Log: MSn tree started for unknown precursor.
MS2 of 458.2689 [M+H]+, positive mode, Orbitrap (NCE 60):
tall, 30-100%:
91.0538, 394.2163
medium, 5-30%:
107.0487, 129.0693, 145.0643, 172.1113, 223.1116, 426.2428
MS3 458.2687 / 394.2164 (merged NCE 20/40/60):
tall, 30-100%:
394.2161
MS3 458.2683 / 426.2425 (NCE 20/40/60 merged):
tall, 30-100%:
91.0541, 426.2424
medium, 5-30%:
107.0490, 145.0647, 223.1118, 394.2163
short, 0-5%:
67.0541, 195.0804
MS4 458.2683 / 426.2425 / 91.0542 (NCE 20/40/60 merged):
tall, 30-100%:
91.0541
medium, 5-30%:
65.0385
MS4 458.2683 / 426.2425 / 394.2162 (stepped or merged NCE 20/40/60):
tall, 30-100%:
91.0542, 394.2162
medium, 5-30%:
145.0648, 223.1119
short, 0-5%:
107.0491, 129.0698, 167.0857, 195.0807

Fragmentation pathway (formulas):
C30H36NO3+, minus C2H8O2 gives C28H28NO+
C30H36NO3+, minus CH4O gives C29H32NO2+, minus C22H25NO2 gives C7H7+
C30H36NO3+, minus CH4O gives C29H32NO2+, minus CH4O gives C28H28NO+
FORMULA: C30H35NO3
SMILES: COC(OC)C1CCN(c2ccc(C3c4ccc(O)cc4CCC3c3ccccc3)cc2)CC1
